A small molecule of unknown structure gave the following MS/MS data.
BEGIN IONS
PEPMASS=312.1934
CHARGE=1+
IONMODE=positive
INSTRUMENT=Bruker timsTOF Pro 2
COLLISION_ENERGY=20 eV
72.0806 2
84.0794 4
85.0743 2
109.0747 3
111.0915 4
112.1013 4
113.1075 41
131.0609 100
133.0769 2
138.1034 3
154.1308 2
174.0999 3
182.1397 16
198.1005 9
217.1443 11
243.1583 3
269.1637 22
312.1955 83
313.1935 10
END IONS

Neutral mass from [M+H]+: 312.1934 - 1.0073 = 311.1861 Da.
21 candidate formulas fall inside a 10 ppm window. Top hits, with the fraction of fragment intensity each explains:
C16H21N7 +0.9 ppm, 91%
C13H22FN7O -2.8 ppm, 87%
C13H27F2N3OS +5.9 ppm, 86%
C10H23F2N7O2 -6.4 ppm, 79%
C13H25N7S -9.9 ppm, 86%
Formula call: C16H21N7 | +0.9 ppm | RDBE 10
Given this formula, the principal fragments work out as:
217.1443 C12H17N4+, loss of C4H5N3
198.1005 C12H12N3+, loss of C4H10N4
182.1397 C8H16N5+, loss of C8H6N2
131.0609 C8H7N2+, loss of C8H15N5
113.1075 C6H13N2+, loss of C10H9N5
112.1013 C6H12N2+, loss of C10H10N5
111.0915 C6H11N2+, loss of C10H11N5
109.0747 C6H9N2+, loss of C10H13N5
84.0794 C5H10N+, loss of C11H12N6
Fragment-to-structure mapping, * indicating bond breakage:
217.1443 *C(CN(*)Cc1ccc2cn[nH]c2c1)N(C)C
198.1005 *C1CN(Cc2ccc3cn[nH]c3c2)CC1*
182.1397 *N1CC(N(C)C)C(n2ccnn2)C1
131.0609 *Cc1ccc2cn[nH]c2c1
We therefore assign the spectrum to CN(C)C1CN(Cc2ccc3cn[nH]c3c2)CC1n1ccnn1, a compound of formula C16H21N7.
